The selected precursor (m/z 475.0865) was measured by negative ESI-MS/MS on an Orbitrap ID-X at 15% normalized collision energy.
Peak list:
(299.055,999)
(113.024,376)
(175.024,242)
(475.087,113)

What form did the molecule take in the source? [M-H]-. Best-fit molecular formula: C22H20O12. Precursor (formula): C22H19O12-. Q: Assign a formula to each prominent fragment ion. 299.055 C16H11O6-, 175.024 C6H7O6-, 113.024 C5H5O3-. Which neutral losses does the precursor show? C6H8O6 (an anhydro-hexuronic acid) to 299.055. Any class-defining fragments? 175.024 = glucuronate minus water, 113.024 = hexuronic-acid or hexose ring fragment. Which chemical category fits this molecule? Flavonoids / Flavonoid glycosides. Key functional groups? carboxylic acid, phenol, alcohol, methoxy, glycoside, benzene ring. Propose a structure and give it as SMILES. COc1c(OC2OC(C(=O)O)C(O)C(O)C2O)cc2oc(-c3ccccc3O)cc(=O)c2c1O.
